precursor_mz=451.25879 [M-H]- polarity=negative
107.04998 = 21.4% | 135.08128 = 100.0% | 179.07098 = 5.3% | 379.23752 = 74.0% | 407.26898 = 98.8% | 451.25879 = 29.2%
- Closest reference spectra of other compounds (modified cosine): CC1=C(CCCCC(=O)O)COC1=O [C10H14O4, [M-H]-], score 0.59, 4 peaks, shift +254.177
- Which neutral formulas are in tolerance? C17H37ClF4N6O (+1.6 ppm), C19H40N4O6S (-1.7 ppm), C15H36F4N8OS (-1.8 ppm), C17H34F2N8O4 (-2.3 ppm), C27H36N2O4 (-3.2 ppm); 44 CHNOPSFCl formulas within 5 ppm
- Assigned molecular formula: C27H36N2O4
- To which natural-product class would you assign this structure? Terpenoids > Diterpenoids > Abietane diterpenoids
- Key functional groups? carboxylic acid, amide, aniline nitrogen, benzene ring, piperidine
- Proper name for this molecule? Repaglinide
- Connectivity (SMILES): CCOc1cc(CC(=O)NC(CC(C)C)c2ccccc2N2CCCCC2)ccc1C(=O)O
- Source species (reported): Salvia regla
- Instrument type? Orbitrap ID-X
- CE: 20% (normalized)
